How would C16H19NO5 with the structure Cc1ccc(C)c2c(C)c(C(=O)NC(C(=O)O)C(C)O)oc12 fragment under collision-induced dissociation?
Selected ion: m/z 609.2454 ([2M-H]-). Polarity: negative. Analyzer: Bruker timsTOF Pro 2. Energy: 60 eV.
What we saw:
```text
159.0809 | 100% [C11H11O-];
160.0798 | 9%;
216.1044 | 24% [C13H14NO2-];
242.1192 | 15% [C15H16NO2-];
260.0920 | 23% [C14H14NO4-];
304.1205 | 9% [C16H18NO5-]
```
CCS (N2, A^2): 233.5
